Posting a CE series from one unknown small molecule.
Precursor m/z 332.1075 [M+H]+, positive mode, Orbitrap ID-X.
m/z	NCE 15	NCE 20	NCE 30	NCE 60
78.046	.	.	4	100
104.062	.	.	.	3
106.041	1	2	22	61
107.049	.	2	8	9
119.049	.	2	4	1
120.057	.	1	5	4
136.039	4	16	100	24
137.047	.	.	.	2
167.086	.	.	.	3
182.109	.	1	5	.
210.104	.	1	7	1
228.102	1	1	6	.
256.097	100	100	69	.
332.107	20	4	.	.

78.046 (C6H6+) becomes the base peak at high energy, while 256.097 (C15H14NO3+) holds that role at low energy.
Note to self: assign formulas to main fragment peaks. 256.097 C15H14NO3+; 136.039 C7H6NO2+; 78.046 C6H6+. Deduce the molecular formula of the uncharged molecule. C16H17N3O3S. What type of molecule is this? Benzenoids > Benzene and substituted derivatives > Nitrobenzenes. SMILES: N=C(N)SCCc1ccc(OCc2ccc([N+](=O)[O-])cc2)cc1. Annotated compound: 2-[4-[(4-nitrophenyl)methoxy]phenyl]ethyl carbamimidothioate.
